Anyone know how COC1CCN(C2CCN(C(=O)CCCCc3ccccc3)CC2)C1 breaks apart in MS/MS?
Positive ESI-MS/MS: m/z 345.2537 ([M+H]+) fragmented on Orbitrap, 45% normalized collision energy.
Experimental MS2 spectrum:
High: 84.0806 [C5H10N+]. Mid: 55.0541 [C4H7+] 56.0494 [C3H6N+] 70.0650 [C4H8N+] 91.0541 [C7H7+] 102.0912 [C5H12NO+] 110.0963 [C7H12N+] 114.0912 [C6H12NO+] 117.0698 [C9H9+] 161.0961 [C11H13O+]. Low: 185.1650 [C10H21N2O+] 244.1699 [C16H22NO+] 345.2538 [C21H33N2O2+].
